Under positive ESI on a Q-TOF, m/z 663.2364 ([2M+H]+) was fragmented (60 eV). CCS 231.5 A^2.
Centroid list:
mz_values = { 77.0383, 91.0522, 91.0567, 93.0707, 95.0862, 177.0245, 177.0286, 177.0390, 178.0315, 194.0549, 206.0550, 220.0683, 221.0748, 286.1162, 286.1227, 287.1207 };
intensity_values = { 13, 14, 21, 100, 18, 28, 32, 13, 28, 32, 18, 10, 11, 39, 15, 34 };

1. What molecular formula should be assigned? C14H16F3N3O3
2. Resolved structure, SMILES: Cc1c(C(F)(F)F)n[nH]c1C(=O)NC1CC2CC(C(=O)O)CC21
